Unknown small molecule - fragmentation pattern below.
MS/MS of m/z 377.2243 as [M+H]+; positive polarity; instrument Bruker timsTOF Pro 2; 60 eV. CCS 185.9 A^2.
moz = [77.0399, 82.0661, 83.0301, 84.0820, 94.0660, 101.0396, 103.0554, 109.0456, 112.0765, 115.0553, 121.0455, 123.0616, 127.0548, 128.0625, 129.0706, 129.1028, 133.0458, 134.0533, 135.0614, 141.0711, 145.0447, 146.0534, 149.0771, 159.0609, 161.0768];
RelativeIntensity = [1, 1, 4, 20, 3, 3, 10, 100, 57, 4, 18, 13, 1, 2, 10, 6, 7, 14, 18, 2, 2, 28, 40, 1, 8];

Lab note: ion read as [M+H]+, so M = 377.2243 - 1.0073 = 376.2170 Da.
With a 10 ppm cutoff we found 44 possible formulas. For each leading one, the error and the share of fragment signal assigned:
C21H29FN2O3 +2.1 ppm, 91%
C15H30FN6O2P +4.9 ppm, 87%
C14H26F2N8O2 +6.2 ppm, 82%
C16H27F3N6O -7.5 ppm, 84%
The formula C21H29FN2O3 best accounts for the observed fragments, at +2.1 ppm and RDBE 8.
Assigned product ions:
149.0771 C10H10F+, loss of C11H20N2O3
146.0534 C10H7F+, loss of C11H23N2O3
112.0765 C6H10NO+, loss of C15H20FNO2
109.0456 C7H6F+, loss of C14H24N2O3; fluorobenzyl
84.0820 C5H10N+, loss of C16H20FNO3; tetrahydropyridinium (piperidine type)
Answer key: N-[4-(3-fluorophenyl)oxan-4-yl]-1-(2-methylpropanoyl)piperidine-4-carboxamide (C21H29FN2O3); SMILES C1CC(C(=O)NC2(c3cccc(F)c3)CCOCC2)CCN1C(=O)C(C)C
